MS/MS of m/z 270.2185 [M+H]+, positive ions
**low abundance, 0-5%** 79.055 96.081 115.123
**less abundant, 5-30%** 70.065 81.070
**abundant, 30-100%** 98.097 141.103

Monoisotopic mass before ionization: 269.2103
Formula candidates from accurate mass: C14H27N3O2 (+3.3 ppm), C7H24FN9O (+9.1 ppm)
Top-ranked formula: C14H27N3O2
Interpreted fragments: 141.103 C7H13N2O+; 98.097 C6H12N+; 81.070 C6H9+; 79.055 C6H7+; 70.065 C4H8N+
Structural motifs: methoxy, tertiary amine, urea, piperidine
What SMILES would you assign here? COCCC1(CNC(=O)NC2CCCN(C)C2)CC1
Instrument: Bruker timsTOF Pro 2
Collision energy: 40 eV
CCS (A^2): 165.3
